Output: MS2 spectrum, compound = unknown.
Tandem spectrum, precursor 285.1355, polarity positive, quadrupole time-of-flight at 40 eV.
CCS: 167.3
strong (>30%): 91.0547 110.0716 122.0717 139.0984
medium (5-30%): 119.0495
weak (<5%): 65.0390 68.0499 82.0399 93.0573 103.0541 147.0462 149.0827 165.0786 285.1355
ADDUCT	[M+H]+
FORMULA	C15H16N4O2
SMILES	O=C(NCc1nnc2n1CCC2)C1Cc2ccccc2O1
